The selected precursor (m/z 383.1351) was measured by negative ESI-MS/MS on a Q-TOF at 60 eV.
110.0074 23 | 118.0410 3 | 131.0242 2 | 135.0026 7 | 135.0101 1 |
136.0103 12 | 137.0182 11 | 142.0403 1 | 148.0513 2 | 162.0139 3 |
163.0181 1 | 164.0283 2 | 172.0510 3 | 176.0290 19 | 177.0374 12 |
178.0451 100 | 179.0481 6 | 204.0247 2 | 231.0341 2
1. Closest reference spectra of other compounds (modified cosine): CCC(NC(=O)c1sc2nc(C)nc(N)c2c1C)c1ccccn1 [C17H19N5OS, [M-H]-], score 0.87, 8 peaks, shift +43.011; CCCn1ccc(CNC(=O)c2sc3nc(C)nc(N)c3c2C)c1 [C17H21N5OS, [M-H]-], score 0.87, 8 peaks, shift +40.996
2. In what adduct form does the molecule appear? [M-H]-
3. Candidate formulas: C20H21FN4OS (+1.0 ppm), C18H28Cl2F2O2 (-2.8 ppm), C17H19F3N4O3 (+3.8 ppm); 119 CHNOPSFCl formulas within 10 ppm
4. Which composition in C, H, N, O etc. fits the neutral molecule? C20H21FN4OS
5. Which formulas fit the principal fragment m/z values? 176.0290 C8H6N3S-
6. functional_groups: amide; benzene ring; pyrrolidine; thiophene; pyrimidine; aryl fluoride
7. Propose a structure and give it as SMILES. Cc1nc(N)c2c(C)c(C(=O)N3CCC(C)(c4cccc(F)c4)C3)sc2n1
